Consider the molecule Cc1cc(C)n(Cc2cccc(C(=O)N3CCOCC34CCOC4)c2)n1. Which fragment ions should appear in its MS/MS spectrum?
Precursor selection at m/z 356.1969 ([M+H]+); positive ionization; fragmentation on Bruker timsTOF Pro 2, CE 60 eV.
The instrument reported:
81.034 [16] 89.039 [23] 91.054 [100] 105.070 [17] 109.076 [22] 115.055 [22] 117.071 [16] 119.050 [41] 127.055 [14] 128.063 [49] 141.070 [12] 142.074 [11] 143.073 [14] 144.081 [17] 185.108 [24]
